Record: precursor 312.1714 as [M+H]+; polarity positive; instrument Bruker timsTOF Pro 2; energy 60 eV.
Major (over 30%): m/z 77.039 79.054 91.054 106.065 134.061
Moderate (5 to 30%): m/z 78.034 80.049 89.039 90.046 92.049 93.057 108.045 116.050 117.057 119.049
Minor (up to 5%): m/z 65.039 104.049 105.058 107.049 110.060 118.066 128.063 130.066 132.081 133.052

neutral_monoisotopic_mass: 311.1634. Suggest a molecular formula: C18H21N3O2. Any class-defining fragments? 91.054 = benzyl/tropylium, 77.039 = phenyl. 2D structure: NC(=O)c1cccc(CNC2CCCOC2c2ccncc2)c1.
